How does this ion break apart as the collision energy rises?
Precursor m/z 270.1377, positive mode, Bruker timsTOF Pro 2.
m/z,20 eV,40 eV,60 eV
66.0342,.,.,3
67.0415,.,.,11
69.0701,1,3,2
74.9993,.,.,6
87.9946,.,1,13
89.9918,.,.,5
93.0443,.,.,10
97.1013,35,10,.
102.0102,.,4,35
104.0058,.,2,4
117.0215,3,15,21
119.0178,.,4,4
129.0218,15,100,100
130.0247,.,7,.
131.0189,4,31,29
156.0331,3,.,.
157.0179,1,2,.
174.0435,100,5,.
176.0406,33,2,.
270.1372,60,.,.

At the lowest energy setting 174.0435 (C6H9ClN3O+) is the base peak; at the highest, 129.0218 (C5H6ClN2+) is.
1. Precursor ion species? [M+H]+
2. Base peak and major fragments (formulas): 174.0435 C6H9ClN3O+, 129.0218 C5H6ClN2+, 117.0215 C4H6ClN2+, 97.1013 C7H13+, 93.0443 C5H5N2+, 67.0415 C4H5N+
3. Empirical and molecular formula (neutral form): C13H20ClN3O
4. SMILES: Cc1c(Cl)cnn1CC(=O)NC1CCCCC1C
